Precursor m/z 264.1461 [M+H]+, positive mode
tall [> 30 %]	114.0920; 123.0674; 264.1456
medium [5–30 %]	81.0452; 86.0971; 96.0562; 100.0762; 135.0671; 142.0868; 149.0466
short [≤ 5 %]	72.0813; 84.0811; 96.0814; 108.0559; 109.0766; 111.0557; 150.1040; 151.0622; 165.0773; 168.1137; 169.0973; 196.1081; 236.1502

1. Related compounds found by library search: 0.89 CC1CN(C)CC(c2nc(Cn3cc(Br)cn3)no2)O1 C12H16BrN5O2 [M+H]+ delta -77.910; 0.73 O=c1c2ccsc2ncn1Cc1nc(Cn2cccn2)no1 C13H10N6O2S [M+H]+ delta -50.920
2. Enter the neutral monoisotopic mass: 263.1382
3. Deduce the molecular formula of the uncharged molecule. C12H17N5O2
4. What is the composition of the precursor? C12H18N5O2+
5. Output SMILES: CC1CN(C)CC(c2nc(Cn3cccn3)no2)O1
6. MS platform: Bruker timsTOF Pro 2
7. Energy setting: stepped 20/40/60 eV
8. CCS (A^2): 167.6
